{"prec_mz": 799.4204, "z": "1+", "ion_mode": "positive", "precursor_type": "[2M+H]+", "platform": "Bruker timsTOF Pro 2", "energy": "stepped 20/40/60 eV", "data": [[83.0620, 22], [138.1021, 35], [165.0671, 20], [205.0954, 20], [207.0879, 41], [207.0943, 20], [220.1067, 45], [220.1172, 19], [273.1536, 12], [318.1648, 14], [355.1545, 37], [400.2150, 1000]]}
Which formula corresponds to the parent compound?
C21H26FN5O2
What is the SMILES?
CCN1C(=O)CC(C(=O)N2CCN(c3cccc(F)c3)CC2)C1c1nccn1C
